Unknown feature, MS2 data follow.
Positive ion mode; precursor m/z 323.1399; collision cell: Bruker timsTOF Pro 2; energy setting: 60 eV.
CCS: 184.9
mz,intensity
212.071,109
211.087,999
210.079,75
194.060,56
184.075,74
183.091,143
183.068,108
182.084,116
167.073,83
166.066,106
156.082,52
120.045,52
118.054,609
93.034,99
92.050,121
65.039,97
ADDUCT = [M+H]+
FORMULA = C19H18N2O3
SMILES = O=C(Nc1ccc(-c2nc3ccccc3o2)cc1)C1CCOCC1
